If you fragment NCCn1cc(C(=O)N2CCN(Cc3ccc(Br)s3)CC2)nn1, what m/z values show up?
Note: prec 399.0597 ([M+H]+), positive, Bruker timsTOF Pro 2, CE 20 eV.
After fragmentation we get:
{111.056, 3}
{174.922, 100}
{223.131, 6}
{284.969, 3}
{319.135, 13}
{399.060, 21}
